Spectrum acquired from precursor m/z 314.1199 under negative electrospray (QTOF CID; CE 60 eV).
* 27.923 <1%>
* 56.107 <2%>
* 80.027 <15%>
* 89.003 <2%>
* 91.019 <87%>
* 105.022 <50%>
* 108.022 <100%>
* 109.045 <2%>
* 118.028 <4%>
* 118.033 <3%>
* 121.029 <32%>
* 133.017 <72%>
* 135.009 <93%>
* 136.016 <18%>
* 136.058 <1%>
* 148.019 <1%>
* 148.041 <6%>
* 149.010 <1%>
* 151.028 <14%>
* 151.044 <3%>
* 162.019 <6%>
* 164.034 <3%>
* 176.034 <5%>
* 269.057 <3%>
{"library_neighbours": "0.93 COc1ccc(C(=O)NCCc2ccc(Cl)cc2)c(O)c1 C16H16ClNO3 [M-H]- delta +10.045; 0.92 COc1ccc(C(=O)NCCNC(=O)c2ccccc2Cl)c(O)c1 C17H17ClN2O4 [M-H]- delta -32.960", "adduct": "[M-H]-", "formula": "C18H18FNO3", "precursor_ion": "C18H17FNO3-", "fragments": "135.009 C7H3O3-, 133.017 C7H3NO2-, 108.022 C6H4O2-, 105.022 C6H3NO-, 91.019 C6H3O-", "name": "2-[3-(3-fluorophenyl)pyrrolidine-1-carbonyl]-5-methoxyphenol", "smiles": "COc1ccc(C(=O)N2CCC(c3cccc(F)c3)C2)c(O)c1"}
